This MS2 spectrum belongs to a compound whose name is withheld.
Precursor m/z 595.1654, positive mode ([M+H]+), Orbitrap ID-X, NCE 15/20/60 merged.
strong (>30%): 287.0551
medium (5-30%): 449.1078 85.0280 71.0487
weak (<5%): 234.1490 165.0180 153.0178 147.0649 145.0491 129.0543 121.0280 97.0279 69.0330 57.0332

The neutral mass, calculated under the [M+H]+ assumption, is 595.1654 - 1.0073 = 594.1581 Da.
Candidates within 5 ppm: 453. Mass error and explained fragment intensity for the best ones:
C31H24FN6O4P +0.1 ppm, 100%
C25H26N10O4S2 +0.2 ppm, 100%
C21H23FN10O10 -0.2 ppm, 100%
C27H30O15 -0.6 ppm, 98%
Equal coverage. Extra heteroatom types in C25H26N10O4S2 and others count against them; C27H30O15 stands (-0.6 ppm, RDBE 13).
Subformula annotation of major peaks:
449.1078 C21H21O11+, loss of an anhydro-deoxyhexose (C6H10O4)
287.0551 C15H11O6+, loss of C12H20O9
129.0543 C6H9O3+, loss of C21H22O12
85.0280 C4H5O2+, loss of C23H26O13
71.0487 C4H7O+, loss of C23H24O14
This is Kaempferol-3-glucorhamnoside (C27H30O15): CC1OC(OC2C(Oc3c(-c4ccc(O)cc4)oc4cc(O)cc(O)c4c3=O)OC(CO)C(O)C2O)C(O)C(O)C1O
Can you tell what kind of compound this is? Flavonoids / Flavonoid glycosides
Has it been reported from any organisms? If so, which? Ginkgo biloba, Clitoria ternatea, Allium ursinum and others
